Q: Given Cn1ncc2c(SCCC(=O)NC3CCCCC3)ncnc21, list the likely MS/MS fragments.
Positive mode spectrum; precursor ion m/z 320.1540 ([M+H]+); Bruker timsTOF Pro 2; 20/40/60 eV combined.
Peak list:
+++ [> 30 %]: 154.1231; 167.0391
++ [5–30 %]: 72.0441; 83.0852; 133.0512; 221.0494; 320.1544
+ [≤ 5 %]: 169.0354
CCS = 179.8
